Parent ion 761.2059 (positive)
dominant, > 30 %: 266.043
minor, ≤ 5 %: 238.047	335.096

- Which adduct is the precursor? [2M+H]+
- Which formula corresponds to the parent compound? C18H15F3N2O4
- Total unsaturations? 11
- Substructure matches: carboxylic acid, amide, benzene ring, pyridine, pyrrolidine, trifluoromethyl
- Any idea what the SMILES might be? O=C(O)C1CCCN1C(=O)c1ccc(Oc2ccc(C(F)(F)F)cn2)cc1
- Which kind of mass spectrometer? Bruker timsTOF Pro 2
- CE: 60 eV
- Collision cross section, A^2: 264.8
